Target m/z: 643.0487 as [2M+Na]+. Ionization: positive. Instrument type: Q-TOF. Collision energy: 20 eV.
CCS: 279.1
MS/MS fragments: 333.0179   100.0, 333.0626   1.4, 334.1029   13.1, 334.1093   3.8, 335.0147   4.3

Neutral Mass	310.0291
Formula	C12H11ClN4O2S
